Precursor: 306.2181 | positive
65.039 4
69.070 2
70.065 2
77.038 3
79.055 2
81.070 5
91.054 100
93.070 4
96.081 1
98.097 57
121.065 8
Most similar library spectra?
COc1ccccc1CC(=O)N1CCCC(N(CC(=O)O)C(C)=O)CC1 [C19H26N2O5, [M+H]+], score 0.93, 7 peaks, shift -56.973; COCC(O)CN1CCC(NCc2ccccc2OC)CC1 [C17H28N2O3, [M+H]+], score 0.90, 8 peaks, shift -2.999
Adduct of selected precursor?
[M+H]+
Mass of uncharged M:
305.2103
Formula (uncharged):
C17H27N3O2
Peak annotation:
121.065 C8H9O+, 98.097 C6H12N+, 91.054 C7H7+, 81.070 C6H9+, 65.039 C5H5+
Signature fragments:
91.054 = benzyl/tropylium, 77.038 = phenyl
Any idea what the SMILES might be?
COc1ccccc1CNC(=O)N1CCCCC1CN(C)C
Instrument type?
Bruker timsTOF Pro 2
Collision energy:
60 eV
CCS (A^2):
174.3
